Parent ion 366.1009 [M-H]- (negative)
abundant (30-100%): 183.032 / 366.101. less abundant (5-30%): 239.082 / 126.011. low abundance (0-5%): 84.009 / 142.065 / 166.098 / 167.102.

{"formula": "C20H18ClN3O2", "precursor_ion": "C20H17ClN3O2-", "groups": "amide; benzene ring; pyridine; aryl chloride", "smiles": "O=C(CCc1ccc2ccccc2n1)NCC(=O)Nc1ccc(Cl)cc1", "name": "N-{[(4-chlorophenyl)carbamoyl]methyl}-3-(quinolin-2-yl)propanamide", "instrument": "Orbitrap ID-X", "collision_energy": "NCE 20%"}
